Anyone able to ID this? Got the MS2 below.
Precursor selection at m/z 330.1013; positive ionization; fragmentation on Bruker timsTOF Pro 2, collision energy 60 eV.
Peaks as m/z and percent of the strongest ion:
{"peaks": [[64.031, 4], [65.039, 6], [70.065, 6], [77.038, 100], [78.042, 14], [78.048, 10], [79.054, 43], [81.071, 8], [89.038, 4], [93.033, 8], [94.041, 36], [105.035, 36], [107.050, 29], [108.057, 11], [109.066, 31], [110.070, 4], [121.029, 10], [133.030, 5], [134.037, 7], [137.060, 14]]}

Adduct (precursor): [M+H]+
Label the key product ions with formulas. 109.066 C7H9O+; 107.050 C7H7O+; 105.035 C7H5O+; 79.054 C6H7+; 77.038 C6H5+
Give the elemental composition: C14H19NO6S
Any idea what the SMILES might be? O=S(=O)(c1ccc(OC)c(CC(=O)O)c1)N1CCOCC1C
